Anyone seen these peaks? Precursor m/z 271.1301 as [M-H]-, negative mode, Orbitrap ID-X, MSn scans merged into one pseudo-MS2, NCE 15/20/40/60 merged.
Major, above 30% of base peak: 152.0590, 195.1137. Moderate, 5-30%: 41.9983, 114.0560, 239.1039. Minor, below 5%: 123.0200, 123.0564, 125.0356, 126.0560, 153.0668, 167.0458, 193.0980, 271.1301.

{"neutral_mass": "272.1372", "formula": "C12H20N2O5", "precursor_ion": "C12H19N2O5-", "fragments": "239.1039 C11H15N2O4-, 195.1137 C10H15N2O2-, 152.0590 C7H8N2O2-", "smiles": "CC(C)C(NC(=O)OC)C(=O)N1CCCC1C(=O)O"}
